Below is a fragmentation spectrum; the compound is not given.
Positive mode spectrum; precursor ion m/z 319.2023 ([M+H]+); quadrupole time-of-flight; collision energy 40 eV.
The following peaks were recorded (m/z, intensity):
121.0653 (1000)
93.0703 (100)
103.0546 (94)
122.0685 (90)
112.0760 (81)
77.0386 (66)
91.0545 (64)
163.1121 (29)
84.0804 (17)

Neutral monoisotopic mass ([M+H]+): 319.2023 - 1.0073 = 318.1950 Da
Candidates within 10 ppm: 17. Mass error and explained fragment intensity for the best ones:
C11H26N8OS 0.0 ppm, 87%
C18H26N2O3 +2.1 ppm, 93%
C12H27N6O2P +5.4 ppm, 87%
Going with C18H26N2O3 here - most fragments fit it, +2.1 ppm off, RDBE 7.
Taking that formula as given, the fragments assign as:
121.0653 C8H9O+, loss of C10H18N2O2
112.0760 C6H10NO+, loss of C12H17NO2
103.0546 C8H7+, loss of C10H20N2O3
93.0703 C7H9+, loss of C11H18N2O3
91.0545 C7H7+, loss of C11H20N2O3; benzyl/tropylium
77.0386 C6H5+, loss of C12H22N2O3; phenyl
Substructures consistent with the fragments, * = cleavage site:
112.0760 *C1(C)CCN(C)C1=O
103.0546 *CCc1ccc(*)cc1
93.0703 *Cc1ccc(*)cc1
91.0545 *Cc1ccc(*)cc1
Pretty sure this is C(CNC(=O)C1(C)CCN(C)C1=O)c1ccc(OC(C)C)cc1 - formula checks out as C18H26N2O3.
